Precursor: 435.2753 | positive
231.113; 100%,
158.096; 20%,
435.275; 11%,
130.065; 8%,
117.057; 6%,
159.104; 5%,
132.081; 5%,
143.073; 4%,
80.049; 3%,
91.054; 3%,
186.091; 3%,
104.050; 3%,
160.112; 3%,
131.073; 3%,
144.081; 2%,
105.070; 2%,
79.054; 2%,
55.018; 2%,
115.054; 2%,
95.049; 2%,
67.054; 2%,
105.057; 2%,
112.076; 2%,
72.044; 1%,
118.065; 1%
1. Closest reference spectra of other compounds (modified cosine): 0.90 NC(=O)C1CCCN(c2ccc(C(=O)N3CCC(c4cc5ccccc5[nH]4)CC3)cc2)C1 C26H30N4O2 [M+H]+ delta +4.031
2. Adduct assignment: [M+H]+
3. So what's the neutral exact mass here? 434.2682
4. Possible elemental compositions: C26H34N4O2 (-0.4 ppm), C23H43FO2S2 (-1.9 ppm), C23H35FN4O3 (-3.0 ppm), C14H37F2N8O3P (-3.2 ppm); 30 CHNOPSFCl formulas within 5 ppm
5. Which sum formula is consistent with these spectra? C26H34N4O2
6. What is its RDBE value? 12
7. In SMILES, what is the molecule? NC(=O)C1CCCN(c2ccc(C(=O)NC3CCN(CCc4ccccc4)CC3)cc2)C1
8. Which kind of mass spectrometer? Orbitrap ID-X, MSn scans merged into one pseudo-MS2
9. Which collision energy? NCE 20/30/40/45/60 merged
